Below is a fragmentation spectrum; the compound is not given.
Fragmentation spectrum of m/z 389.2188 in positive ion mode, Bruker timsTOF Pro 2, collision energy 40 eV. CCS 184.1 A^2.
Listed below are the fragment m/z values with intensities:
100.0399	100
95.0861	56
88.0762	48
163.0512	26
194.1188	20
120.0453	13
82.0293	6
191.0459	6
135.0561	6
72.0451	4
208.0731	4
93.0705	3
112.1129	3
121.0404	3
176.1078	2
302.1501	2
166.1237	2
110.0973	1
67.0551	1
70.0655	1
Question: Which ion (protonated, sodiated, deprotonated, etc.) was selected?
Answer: [M+H]+
Question: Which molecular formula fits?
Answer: C20H28N4O4
Question: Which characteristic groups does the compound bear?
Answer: amide, tertiary amine, morpholine, furan
Question: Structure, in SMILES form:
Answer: O=C(CCc1nc(-c2ccco2)no1)NCC1(N2CCOCC2)CCCCC1
